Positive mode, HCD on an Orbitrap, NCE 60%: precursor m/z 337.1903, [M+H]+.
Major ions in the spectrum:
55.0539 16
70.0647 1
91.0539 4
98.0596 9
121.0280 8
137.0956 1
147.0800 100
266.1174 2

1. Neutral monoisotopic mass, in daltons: 336.1838
2. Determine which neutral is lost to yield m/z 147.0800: C11H14N2O
3. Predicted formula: C21H24N2O2
4. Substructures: amide; benzene ring; pyrrolidine
5. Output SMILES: CC(C)c1ccc(C(=O)Nc2ccc(C(=O)N3CCCC3)cc2)cc1
